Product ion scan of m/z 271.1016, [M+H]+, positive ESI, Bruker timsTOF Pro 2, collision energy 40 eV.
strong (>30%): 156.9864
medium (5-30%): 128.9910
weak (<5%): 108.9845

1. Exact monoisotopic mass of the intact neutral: 270.0935
2. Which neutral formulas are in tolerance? C9H17F2N2O3P (-0.6 ppm), C10H17ClF2N2O2 (-1.3 ppm), C13H16ClFN2O (+3.0 ppm), C11H21ClFO2P (-3.1 ppm), C8H19ClN4O2S (+9.6 ppm); 27 CHNOPSFCl formulas within 10 ppm
3. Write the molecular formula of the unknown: C13H16ClFN2O
4. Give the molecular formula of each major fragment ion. 156.9864 C7H3ClFO+, 128.9910 C6H3ClF+
5. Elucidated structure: NCC1CCN(C(=O)c2ccc(Cl)cc2F)CC1
